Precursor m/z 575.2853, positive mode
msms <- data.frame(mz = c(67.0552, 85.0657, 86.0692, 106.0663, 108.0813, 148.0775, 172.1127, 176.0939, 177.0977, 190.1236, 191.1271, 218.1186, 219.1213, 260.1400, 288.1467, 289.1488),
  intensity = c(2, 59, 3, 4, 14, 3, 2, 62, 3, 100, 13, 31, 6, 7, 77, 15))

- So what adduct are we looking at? [2M+H]+
- State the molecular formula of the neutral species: C14H17N5O2
- Which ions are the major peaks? 288.1467 C14H18N5O2+, 190.1236 C12H16NO+, 176.0939 C8H10N5+
- Total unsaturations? 9
- Which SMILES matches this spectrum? CC1CCC(C(=O)Nc2cccc(Cc3nn[nH]n3)c2)O1
- MS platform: Bruker timsTOF Pro 2
- CE: 40 eV
- Collision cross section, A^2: 291.0
